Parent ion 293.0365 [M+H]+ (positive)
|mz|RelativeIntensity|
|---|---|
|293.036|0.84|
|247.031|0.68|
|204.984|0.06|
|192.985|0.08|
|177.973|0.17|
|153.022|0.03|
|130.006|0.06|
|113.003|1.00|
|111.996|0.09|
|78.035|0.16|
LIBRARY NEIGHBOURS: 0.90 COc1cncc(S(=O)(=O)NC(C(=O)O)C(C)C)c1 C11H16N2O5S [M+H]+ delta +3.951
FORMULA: C10H13ClN2O4S
FRAGMENTS: 247.031 C9H12ClN2O2S+; 177.973 C5H5ClNO2S+; 78.035 C5H4N+
RDBE: 5
SMILES: S(=O)(=O)(NC(CCC)C(=O)O)c1cncc(Cl)c1
INSTRUMENT: Bruker timsTOF Pro 2
COLLISION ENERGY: 20/40/60 eV combined
